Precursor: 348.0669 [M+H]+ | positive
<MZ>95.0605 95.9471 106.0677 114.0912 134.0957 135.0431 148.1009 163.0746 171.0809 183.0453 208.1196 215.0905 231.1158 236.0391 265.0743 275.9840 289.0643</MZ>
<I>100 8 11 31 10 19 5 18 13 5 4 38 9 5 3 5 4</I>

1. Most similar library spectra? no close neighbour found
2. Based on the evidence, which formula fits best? C14H18ClNO5S
3. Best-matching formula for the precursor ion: C14H19ClNO5S+
4. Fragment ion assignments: 236.0391 C11H10NO3S+; 114.0912 C6H12NO+
5. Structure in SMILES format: COCC1(C(=O)O)CCCN1S(=O)(=O)c1ccc(C)cc1Cl
6. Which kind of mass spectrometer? Bruker timsTOF Pro 2
7. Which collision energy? 40 eV
8. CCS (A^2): 179.5
